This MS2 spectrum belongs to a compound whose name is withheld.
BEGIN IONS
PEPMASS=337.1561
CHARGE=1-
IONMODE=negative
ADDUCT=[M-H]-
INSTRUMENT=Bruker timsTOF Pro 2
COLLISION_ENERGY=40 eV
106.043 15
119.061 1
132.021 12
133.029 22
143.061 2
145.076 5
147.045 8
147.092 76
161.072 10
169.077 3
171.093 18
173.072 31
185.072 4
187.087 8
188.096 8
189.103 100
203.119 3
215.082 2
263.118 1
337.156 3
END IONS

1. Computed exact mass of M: 338.1630
2. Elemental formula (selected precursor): C20H21N2O3-
3. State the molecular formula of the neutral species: C20H22N2O3
4. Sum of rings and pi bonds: 11
5. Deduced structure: COc1ccccc1CC(=O)N1CCCc2c(NC(C)=O)cccc21
6. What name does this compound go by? N-{1-[2-(2-methoxyphenyl)acetyl]-1,2,3,4-tetrahydroquinolin-5-yl}acetamide
